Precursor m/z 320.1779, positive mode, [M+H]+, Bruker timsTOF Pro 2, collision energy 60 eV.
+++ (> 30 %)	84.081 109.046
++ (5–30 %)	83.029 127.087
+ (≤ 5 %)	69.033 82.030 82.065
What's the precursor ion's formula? C17H23FN3O2+. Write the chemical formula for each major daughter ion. 127.087 C6H11N2O+, 109.046 C7H6F+, 84.081 C5H10N+. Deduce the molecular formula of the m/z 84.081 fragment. C5H10N+. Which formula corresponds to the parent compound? C17H22FN3O2. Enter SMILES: O=C(NCc1cccc(F)c1)NC1CCN(C(=O)C2CC2)CC1.
